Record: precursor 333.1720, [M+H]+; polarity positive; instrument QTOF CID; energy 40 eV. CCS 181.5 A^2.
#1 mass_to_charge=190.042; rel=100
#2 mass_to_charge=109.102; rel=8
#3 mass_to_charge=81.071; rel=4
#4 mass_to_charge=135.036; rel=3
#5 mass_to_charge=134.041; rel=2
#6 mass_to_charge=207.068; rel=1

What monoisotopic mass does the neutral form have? 332.1649
Q: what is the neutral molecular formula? C17H21FN4O2
What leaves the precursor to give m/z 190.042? C8H17NO
Best-matching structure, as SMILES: n1c(C(=O)NC(C2CC2)C(C)(C)CO)cnn1-c1ccc(F)cc1
